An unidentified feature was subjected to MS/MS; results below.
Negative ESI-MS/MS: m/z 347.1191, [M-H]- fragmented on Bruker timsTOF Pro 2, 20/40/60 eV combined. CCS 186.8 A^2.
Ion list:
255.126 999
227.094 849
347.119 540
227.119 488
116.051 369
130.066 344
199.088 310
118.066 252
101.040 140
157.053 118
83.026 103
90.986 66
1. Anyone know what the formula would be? C16H20N4O3S
2. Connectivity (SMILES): CC1(C)CN(C(=O)Cn2cc(-c3ccccc3)nn2)CCS1(=O)=O
